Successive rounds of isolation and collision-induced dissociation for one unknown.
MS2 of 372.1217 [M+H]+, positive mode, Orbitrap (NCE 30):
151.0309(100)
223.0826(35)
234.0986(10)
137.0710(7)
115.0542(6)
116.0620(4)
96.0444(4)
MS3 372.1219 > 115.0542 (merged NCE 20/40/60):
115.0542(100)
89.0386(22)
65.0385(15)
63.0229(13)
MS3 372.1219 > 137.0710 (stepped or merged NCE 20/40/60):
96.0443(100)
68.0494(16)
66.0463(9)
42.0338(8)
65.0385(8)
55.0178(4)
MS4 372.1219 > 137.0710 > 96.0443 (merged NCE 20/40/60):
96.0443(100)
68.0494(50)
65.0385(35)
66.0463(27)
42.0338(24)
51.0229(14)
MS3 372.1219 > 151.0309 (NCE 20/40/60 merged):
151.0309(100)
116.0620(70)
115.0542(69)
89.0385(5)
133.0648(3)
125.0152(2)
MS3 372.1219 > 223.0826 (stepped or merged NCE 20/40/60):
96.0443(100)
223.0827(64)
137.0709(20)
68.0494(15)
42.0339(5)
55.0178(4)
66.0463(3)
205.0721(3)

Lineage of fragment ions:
C18H19ClN5O2+ -(C9H12ClN5O2)-> C9H7+
C18H19ClN5O2+ -(C9H11N5O2)-> C9H8Cl+
formula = C18H18ClN5O2
smiles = Cc1cc(Cn2nnc(C(=O)N3CCC3c3ccc(Cl)cc3)c2C)on1
